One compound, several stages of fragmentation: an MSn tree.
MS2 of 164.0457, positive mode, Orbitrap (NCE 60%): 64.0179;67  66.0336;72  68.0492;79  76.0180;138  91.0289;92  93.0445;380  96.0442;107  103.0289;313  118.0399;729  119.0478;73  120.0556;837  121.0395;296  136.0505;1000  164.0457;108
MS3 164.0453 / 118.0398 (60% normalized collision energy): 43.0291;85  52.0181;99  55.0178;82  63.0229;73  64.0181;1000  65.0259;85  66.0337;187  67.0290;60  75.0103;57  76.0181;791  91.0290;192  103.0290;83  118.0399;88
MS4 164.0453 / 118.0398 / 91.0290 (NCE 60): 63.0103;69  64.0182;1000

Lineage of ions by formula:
C7H6N3O2+, minus CH2O2 gives C6H4N3+, minus CHN gives C5H3N2+
{"adduct": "[M+H]+", "formula": "C7H5N3O2", "name": "3H-IMIDAZO[4,5-B]PYRIDINE-6-CARBOXYLIC ACID", "smiles": "O=C(O)c1cnc2nc[nH]c2c1"}
